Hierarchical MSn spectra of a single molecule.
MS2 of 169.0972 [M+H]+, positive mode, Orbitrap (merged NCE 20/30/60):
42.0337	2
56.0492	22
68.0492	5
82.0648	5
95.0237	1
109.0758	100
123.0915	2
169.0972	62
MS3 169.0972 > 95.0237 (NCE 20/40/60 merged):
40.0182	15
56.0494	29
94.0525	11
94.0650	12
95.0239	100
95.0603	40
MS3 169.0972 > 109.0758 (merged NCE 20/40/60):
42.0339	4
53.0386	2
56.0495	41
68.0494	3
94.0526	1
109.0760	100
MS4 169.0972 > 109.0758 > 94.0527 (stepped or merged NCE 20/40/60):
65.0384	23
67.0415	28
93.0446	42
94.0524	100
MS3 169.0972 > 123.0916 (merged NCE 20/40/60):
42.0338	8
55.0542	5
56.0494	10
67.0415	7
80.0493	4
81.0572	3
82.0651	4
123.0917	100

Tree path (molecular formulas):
C8H13N2O2+ -(C2H4O2)-> C6H9N2+ -(CH3)-> C5H6N2+
C8H13N2O2+ -(CH2O2)-> C7H11N2+
Q: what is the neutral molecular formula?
C8H12N2O2
Translate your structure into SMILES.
Cc1c(CCC(=O)O)cnn1C
